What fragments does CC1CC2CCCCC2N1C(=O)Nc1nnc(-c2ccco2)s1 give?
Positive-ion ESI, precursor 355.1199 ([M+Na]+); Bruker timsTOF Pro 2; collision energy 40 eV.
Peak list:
# +++ 30-100%
215.9839
# ++ 5-30%
200.1174	204.1378	77.0383	355.1269	81.0713
CCS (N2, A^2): 192.1
